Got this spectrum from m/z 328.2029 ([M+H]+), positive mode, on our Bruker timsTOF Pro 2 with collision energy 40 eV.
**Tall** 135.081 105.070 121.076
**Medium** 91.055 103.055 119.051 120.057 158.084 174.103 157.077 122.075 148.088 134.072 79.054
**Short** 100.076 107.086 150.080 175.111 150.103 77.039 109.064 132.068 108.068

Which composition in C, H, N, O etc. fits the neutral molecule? C19H25N3O2. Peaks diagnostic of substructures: 91.055 = benzyl/tropylium. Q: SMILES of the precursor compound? COCc1ccc(CNc2cccnc2N2CCC(O)CC2)cc1.
